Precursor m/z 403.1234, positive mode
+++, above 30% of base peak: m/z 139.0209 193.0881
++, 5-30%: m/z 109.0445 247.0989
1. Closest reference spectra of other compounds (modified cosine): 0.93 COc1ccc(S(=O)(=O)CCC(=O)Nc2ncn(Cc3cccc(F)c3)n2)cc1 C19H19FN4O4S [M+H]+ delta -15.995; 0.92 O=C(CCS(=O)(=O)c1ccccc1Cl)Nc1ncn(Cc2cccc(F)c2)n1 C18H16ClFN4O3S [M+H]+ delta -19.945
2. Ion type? [M+H]+
3. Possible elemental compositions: C19H19FN4O3S (-0.2 ppm), C16H24Cl2N6S (+0.3 ppm), C19H17ClF2N6 (-2.5 ppm), C12H22F4O10 (+3.0 ppm), C12H23ClF4N2O6 (-4.9 ppm); 89 CHNOPSFCl formulas within 5 ppm
4. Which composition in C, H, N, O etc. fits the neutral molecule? C19H19FN4O3S
5. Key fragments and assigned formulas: 247.0989 C12H12FN4O+, 193.0881 C9H10FN4+, 139.0209 C7H7OS+, 109.0445 C7H6F+
6. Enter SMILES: Cc1ccc(S(=O)(=O)CCC(=O)Nc2ncn(Cc3cccc(F)c3)n2)cc1
7. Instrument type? Orbitrap ID-X
8. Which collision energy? NCE 30%
